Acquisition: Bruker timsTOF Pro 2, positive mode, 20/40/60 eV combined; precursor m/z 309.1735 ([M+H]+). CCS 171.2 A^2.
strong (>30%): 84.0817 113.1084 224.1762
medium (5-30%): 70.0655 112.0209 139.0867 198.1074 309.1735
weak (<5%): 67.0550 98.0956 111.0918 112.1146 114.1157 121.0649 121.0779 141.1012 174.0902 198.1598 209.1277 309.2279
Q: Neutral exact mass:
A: 308.1671
Q: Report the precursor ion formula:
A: C15H25N4OS+
Q: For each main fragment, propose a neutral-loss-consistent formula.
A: 224.1762 C12H22N3O+, 113.1084 C6H13N2+, 84.0817 C5H10N+
Q: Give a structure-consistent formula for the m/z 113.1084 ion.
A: C6H13N2+
Q: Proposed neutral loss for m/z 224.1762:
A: C3H3NS
Q: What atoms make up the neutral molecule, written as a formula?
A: C15H24N4OS
Q: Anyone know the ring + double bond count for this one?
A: 6
Q: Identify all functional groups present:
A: amide, primary amine, tertiary amine, piperazine, thiazole
Q: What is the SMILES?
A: s1ccnc1C(C)N1CCN(C(=O)C(N)C2CCC2)CC1
